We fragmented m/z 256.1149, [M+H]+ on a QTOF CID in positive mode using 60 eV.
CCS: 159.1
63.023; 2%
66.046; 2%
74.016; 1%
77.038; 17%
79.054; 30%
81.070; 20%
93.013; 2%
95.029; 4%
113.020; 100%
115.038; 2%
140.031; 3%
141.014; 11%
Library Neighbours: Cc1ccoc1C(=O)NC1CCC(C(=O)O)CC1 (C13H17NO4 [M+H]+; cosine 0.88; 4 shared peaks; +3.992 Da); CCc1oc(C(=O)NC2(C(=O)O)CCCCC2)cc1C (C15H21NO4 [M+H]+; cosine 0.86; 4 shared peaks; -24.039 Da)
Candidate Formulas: C13H15F2NO2 (+2.1 ppm), C10H16F3NO3 (-2.4 ppm), C8H18FN3O3S (+9.1 ppm); 15 CHNOPSFCl formulas within 10 ppm
Formula: C13H15F2NO2
Fragments: 141.014 C7H3F2O+; 113.020 C6H3F2+; 81.070 C6H9+; 79.054 C6H7+; 77.038 C6H5+
Diagnostic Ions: 77.038 = phenyl
Groups: amide; alcohol; benzene ring; aryl fluoride
Smiles: O=C(NC1CCC(O)CC1)c1cc(F)cc(F)c1
